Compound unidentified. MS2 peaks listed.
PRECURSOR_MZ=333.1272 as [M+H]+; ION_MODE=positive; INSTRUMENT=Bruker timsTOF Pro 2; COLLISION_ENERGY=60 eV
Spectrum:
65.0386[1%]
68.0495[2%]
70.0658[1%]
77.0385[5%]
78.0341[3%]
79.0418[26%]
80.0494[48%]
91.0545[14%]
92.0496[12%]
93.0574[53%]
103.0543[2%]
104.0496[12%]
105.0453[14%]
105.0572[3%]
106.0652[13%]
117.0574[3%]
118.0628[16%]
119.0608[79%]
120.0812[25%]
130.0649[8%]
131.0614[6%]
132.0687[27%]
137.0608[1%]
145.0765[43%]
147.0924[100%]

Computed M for [M+H]+: 333.1272 - 1.0073 = 332.1199
72 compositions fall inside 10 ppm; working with C17H20N2O3S (+1.4 ppm; RDBE 9).
Observed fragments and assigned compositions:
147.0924 C9H11N2+, loss of C8H10O3S
145.0765 C9H9N2+, loss of C8H12O3S
132.0687 C8H8N2+, loss of C9H13O3S
119.0608 C7H7N2+, loss of C10H14O3S
93.0574 C6H7N+, loss of C11H14NO3S
80.0494 C5H6N+, loss of C12H15NO3S
79.0418 C5H5N+, loss of C12H16NO3S
Bond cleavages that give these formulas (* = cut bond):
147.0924 *N1CCCC1c1ccncc1
145.0765 *N1CCCC1c1ccncc1
93.0574 *C(*)c1ccncc1
80.0494 *c1ccncc1
Hit: 4-[1-(4-methoxy-3-methylbenzenesulfonyl)pyrrolidin-2-yl]pyridine, C17H20N2O3S, COc1ccc(S(=O)(=O)N2CCCC2c2ccncc2)cc1C
